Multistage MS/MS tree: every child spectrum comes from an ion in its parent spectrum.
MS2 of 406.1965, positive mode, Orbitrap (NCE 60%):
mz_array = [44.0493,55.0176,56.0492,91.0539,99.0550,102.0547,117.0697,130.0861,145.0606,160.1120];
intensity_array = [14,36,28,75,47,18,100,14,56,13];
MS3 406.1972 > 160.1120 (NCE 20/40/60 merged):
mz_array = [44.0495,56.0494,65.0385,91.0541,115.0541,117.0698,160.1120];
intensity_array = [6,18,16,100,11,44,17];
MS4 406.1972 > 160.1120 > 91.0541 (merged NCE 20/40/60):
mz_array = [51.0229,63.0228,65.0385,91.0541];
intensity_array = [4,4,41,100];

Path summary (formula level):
C20H28N3O6+ -(C9H14N2O6)-> C11H14N+ -(C4H7N)-> C7H7+
Question: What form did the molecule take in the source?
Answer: [M+H]+
Question: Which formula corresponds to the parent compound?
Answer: C20H27N3O6
Question: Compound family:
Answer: Carboxylic acids and derivatives / Amino acids, peptides, and analogues
Question: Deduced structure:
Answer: CCOC(=O)C(CCc1ccccc1)NC(C)C(=O)N1C(=O)N(C)CC1C(=O)O
Question: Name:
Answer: imidapril
